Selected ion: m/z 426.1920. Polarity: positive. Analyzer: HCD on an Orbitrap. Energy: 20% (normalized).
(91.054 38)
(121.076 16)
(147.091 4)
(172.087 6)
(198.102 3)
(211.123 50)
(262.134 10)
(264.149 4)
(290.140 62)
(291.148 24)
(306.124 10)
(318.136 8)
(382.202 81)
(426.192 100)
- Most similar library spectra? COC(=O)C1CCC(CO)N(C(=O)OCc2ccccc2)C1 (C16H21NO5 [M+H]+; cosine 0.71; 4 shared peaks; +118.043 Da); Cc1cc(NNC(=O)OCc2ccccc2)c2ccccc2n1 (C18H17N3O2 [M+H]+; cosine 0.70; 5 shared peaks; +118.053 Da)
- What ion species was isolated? [M+H]+
- From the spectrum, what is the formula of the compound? C25H23N5O2
- Substructure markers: 91.054 = benzyl/tropylium
- SMILES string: O=C(OCc1ccccc1)c1nc2ccccc2nc1N1CCN(c2ccccn2)CC1
- Known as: BENZYL 3-[4-(PYRIDIN-2-YL)PIPERAZIN-1-YL]QUINOXALINE-2-CARBOXYLATE
